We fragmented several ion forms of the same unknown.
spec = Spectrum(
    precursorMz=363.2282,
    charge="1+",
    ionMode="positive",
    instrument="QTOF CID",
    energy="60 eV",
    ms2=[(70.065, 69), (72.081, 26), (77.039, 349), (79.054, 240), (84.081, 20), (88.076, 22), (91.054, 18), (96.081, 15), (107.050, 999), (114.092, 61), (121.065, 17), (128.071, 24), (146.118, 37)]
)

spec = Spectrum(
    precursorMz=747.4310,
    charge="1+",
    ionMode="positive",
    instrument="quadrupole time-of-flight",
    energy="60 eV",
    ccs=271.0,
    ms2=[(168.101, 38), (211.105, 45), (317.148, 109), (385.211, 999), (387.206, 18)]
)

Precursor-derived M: 362.2209 from 363.2282 as [M+H]+, 362.2209 from 747.4310 as [2M+Na]+.
Assigned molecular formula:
C20H30N2O4
Annotate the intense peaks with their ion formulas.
from the [2M+Na]+ precursor, 385.211 C20H30N2NaO4+, 317.148 C15H22N2NaO4+, 211.105 C8H16N2NaO3+, 168.101 C9H14NO2+
Annotation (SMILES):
COCC1CN(C(=O)NCc2ccccc2OC2CCCC2)CC(C)O1
